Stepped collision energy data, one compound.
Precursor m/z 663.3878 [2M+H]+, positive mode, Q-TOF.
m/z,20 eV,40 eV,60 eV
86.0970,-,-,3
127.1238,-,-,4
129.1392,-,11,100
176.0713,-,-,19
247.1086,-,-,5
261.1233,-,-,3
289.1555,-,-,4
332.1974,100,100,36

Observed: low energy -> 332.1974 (C18H26N3O3+) base peak; high energy -> 129.1392 (C7H17N2+) base peak.
Question: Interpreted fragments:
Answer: 332.1974 C18H26N3O3+; 176.0713 C10H10NO2+; 129.1392 C7H17N2+
Question: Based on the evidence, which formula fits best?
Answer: C18H25N3O3
Question: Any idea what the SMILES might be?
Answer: CCC1CN(C)CCN1C(=O)Cc1ccc(N2CCOC2=O)cc1
Question: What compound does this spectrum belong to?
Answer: 3-{4-[2-(2-ethyl-4-methylpiperazin-1-yl)-2-oxoethyl]phenyl}-1,3-oxazolidin-2-one
